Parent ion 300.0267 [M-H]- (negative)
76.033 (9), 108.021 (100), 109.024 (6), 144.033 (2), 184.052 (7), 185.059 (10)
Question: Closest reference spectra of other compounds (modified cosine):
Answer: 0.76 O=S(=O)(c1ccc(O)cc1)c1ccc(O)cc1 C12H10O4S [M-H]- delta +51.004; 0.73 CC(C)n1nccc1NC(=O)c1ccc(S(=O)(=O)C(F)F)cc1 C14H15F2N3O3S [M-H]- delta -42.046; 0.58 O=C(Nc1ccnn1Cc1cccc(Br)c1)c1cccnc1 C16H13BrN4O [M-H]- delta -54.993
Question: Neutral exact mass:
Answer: 301.0333
Question: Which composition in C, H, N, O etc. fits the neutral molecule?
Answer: C11H9F2N3O3S
Question: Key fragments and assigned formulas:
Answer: 185.059 C10H7N3O-, 184.052 C10H6N3O-, 108.021 C4H2N3O-
Question: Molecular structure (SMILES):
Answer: O=C(Nc1cc[nH]n1)c1ccc(S(=O)(=O)C(F)F)cc1
Question: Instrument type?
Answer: Bruker timsTOF Pro 2
Question: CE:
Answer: 60 eV
Question: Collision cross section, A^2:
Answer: 160.0
